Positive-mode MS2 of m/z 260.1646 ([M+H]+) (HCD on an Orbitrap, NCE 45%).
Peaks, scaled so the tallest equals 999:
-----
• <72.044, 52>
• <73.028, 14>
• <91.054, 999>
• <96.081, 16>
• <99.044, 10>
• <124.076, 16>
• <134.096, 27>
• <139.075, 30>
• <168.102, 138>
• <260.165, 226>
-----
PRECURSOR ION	C16H22NO2+
FRAGMENTS	168.102 C9H14NO2+; 139.075 C8H11O2+; 91.054 C7H7+
DIAGNOSTIC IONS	91.054 = benzyl/tropylium
FORMULA	C16H21NO2
GROUPS	tertiary amine, benzene ring, piperidine
SMILES	c1ccc(CN2CC3CCC(C2)C32OCCO2)cc1
